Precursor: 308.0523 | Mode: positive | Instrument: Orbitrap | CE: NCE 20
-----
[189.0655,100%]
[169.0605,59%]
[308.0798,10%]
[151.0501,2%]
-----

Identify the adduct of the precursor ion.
[M+H]+
Formulas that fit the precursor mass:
C13H13N3O2S2 (+0.3 ppm), C6H10F4N5O3P (-2.3 ppm), C7H10ClF4N5O2 (-2.9 ppm), C7H16Cl2FN5OS (+4.4 ppm); 35 CHNOPSFCl formulas within 5 ppm
Give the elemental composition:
C13H13N3O2S2
Major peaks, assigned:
189.0655 C10H9N2O2+
